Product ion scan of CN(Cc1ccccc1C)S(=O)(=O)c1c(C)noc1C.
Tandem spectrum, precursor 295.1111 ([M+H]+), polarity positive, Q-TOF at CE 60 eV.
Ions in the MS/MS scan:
117.9952/3 C3H4NO2S+; 115.0530/2 C9H7+; 105.0700/100 C8H9+; 103.0545/35 C8H7+; 97.0520/20 C5H7NO+; 79.0543/45 C6H7+; 77.0387/61 C6H5+
